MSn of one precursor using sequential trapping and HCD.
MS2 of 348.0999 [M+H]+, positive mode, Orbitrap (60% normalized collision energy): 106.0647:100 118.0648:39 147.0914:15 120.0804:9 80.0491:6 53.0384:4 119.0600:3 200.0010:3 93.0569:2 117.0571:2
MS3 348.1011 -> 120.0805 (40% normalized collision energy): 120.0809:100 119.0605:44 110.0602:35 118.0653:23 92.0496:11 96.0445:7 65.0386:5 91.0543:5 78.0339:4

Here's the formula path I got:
C16H18N3O4S+ -(C8H8N2O4S)-> C8H10N+
FORMULA: C16H17N3O4S
SMILES: Cc1cccc([N+](=O)[O-])c1S(=O)(=O)N1CCC(c2ccccn2)C1
